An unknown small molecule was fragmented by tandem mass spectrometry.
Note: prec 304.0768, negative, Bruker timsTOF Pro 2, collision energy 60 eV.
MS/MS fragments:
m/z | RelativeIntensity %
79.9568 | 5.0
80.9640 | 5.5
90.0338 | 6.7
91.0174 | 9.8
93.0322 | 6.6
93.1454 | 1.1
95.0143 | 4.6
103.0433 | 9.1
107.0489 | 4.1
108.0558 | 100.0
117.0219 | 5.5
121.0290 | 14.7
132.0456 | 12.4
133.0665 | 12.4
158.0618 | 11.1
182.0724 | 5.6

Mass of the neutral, [M-H]- basis: 304.0768 + 1.0073 = 305.0841 Da
Considering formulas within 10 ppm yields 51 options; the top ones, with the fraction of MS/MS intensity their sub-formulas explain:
C14H13ClFN5 -0.9 ppm, 95%
C12H9F2N7O +1.4 ppm, 95%
C11H16FN3O4S -1.6 ppm, 97%
C14H15N3O3S +2.2 ppm, 99%
Fragment-based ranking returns C14H15N3O3S; error = +2.2 ppm, RDBE = 9.
Fragment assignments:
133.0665 C9H9O-, loss of C5H5N3O2S
108.0558 C5H6N3-, loss of C9H8O3S
107.0489 C7H7O-, loss of C7H7N3O2S
91.0174 C6H3O-, loss of C8H11N3O2S
79.9568 O3S-, loss of C14H14N3
Annotated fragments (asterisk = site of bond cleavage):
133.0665 *c1cccc2c1OCCC2
108.0558 *Nc1cnc(C)cn1
The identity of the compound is Cc1cnc(NS(=O)(=O)c2cccc3c2OCCC3)cn1, formula C14H15N3O3S.
